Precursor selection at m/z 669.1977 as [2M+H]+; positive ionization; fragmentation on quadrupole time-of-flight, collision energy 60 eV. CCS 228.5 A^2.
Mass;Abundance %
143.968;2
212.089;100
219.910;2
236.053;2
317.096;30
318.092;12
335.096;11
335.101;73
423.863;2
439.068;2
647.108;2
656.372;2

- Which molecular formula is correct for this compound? C14H14F4N2O3
- Write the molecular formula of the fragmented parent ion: C28H29F8N4O6+
- Peak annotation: 335.101 C14H15F4N2O3+
- Rings/DBs: 7
- Predicted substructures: amide, lactam, benzene ring
- Deduced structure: O=C(NC1CCCN(c2ccc(OC(F)F)cc2)C1=O)C(F)F
